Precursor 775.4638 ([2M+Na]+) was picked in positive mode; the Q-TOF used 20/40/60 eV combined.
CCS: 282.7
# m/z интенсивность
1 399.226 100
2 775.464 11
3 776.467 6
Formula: C21H32N2O4
Precursor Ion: C42H64N4NaO8+
Fragments: 399.226 C21H32N2NaO4+
